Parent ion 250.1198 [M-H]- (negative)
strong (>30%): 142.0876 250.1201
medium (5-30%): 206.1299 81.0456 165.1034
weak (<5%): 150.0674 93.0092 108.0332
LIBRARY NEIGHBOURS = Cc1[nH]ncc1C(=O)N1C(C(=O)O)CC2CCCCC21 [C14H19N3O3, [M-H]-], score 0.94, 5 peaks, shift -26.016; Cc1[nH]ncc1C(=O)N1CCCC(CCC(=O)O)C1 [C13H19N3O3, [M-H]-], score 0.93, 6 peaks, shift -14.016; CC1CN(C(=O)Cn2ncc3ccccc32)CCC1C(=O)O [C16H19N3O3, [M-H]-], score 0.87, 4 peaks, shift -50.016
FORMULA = C12H17N3O3
FRAGMENTS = 206.1299 C11H16N3O-; 165.1034 C9H13N2O-; 150.0674 C7H8N3O-; 142.0876 C7H12NO2-; 81.0456 C4H5N2-
NEUTRAL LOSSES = CO2 (carbon dioxide) to 206.1299
SMILES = C1CN(C(=O)c2cn[nH]c2C)C(C)CC1C(=O)O
INSTRUMENT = Bruker timsTOF Pro 2
COLLISION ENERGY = stepped 20/40/60 eV
CCS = 164.5
